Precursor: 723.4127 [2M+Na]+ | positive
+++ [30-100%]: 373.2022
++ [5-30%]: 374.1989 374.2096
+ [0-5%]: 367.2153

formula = C21H26N4O
instrument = Bruker timsTOF Pro 2
collision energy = 40 eV
ccs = 278.7
